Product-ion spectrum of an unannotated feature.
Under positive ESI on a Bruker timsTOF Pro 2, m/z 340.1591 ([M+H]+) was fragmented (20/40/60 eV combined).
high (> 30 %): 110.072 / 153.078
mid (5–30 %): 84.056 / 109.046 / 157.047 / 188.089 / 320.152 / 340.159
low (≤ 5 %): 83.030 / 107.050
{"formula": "C15H19F2N5O2", "smiles": "CC(NC(=O)N(C)Cc1cccc(OC(F)F)c1)c1nncn1C"}
